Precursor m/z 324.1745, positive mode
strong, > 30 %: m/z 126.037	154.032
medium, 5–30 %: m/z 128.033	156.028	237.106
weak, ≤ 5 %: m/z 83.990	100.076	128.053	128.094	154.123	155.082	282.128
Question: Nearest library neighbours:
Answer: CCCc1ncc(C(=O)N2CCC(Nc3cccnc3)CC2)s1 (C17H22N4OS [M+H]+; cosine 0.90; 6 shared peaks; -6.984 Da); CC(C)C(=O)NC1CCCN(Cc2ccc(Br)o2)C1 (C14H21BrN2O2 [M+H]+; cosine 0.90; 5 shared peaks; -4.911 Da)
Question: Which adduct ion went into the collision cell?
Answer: [M+H]+
Question: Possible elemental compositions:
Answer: C16H25N3O2S (+1.5 ppm), C15H27ClFNO3 (+2.7 ppm), C14H27FNO4P (+3.3 ppm), C16H22FN3O3 (+8.4 ppm); 28 CHNOPSFCl formulas within 10 ppm
Question: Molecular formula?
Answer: C16H25N3O2S
Question: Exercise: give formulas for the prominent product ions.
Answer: 237.106 C12H17N2OS+; 154.032 C7H8NOS+; 126.037 C6H8NS+
Question: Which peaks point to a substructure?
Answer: 100.076 = methylene-morpholinium
Question: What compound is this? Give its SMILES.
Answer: CCCc1ncc(C(=O)N2CC(C)C(N3CCOCC3)C2)s1
Question: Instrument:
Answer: Bruker timsTOF Pro 2
Question: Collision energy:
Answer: 40 eV
Question: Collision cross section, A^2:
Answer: 179.1
